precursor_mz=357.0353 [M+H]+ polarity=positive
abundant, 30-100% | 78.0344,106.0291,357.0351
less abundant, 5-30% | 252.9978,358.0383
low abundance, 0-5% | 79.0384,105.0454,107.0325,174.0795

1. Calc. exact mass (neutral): 356.0273
2. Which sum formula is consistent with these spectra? C16H13BrN4O
3. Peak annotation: 106.0291 C6H4NO+; 78.0344 C5H4N+
4. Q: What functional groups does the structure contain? amide; benzene ring; pyridine; pyrazole; aryl bromide
5. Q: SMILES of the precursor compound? O=C(Nc1cc(C)nn1-c1cccc(Br)c1)c1cccnc1
6. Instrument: Bruker timsTOF Pro 2
7. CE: 20/40/60 eV combined
8. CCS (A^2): 176.9
